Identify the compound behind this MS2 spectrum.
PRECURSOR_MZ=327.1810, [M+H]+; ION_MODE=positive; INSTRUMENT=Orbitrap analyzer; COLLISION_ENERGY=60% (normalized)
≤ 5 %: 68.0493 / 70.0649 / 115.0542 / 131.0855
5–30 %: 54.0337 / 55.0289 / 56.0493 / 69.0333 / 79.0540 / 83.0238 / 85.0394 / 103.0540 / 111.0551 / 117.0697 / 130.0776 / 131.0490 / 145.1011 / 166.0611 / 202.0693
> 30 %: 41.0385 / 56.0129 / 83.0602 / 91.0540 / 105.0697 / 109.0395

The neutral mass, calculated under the [M+H]+ assumption, is 327.1810 - 1.0073 = 326.1737 Da.
The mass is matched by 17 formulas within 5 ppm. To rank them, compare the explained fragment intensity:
C18H22N4O2 -1.7 ppm, 99%
C11H19FN10O +3.0 ppm, 97%
C13H23ClN8 +0.9 ppm, 59%
C11H22N10S -3.8 ppm, 59%
C17H26O6 +2.4 ppm, 46%
With C18H22N4O2, the peak at m/z 166.0611 becomes C7H8N3O2+; with C11H19FN10O it stays unassigned.
Top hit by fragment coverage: C18H22N4O2 [-1.7 ppm, RDBE 10]
Formulas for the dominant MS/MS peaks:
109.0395 C5H5N2O+, loss of C13H18N2O
91.0540 C7H7+, loss of C11H16N4O2; benzyl/tropylium
83.0602 C4H7N2+, loss of C14H16N2O2
56.0129 C2H2NO+, loss of C16H21N3O
41.0385 C3H5+, loss of C15H18N4O2
Proposed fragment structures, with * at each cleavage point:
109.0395 *c1nc(C2CC2)no1
91.0540 *C(*)c1ccccc1
56.0129 *CNC(*)=O
The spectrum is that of N-[(3-cyclopropyl-1,2,4-oxadiazol-5-yl)methyl]-3,3-dimethyl-2-phenylazetidine-1-carboxamide, C18H22N4O2, SMILES C1(C)(C)CN(C(=O)NCc2nc(C3CC3)no2)C1c1ccccc1.
